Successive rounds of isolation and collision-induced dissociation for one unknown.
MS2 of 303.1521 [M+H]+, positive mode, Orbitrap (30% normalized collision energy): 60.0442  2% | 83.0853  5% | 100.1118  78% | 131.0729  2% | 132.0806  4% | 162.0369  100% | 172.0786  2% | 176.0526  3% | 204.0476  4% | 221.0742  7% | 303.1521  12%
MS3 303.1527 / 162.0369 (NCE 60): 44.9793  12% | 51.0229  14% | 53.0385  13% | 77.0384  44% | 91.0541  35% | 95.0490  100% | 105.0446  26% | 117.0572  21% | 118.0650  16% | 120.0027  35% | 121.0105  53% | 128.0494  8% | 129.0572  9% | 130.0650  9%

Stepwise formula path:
C17H23N2OS+, minus C8H15NO gives C9H8NS+
{"formula": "C17H22N2OS", "smiles": "c1(SCC(=O)NC2CCCCC2)cn(C)c2ccccc12"}
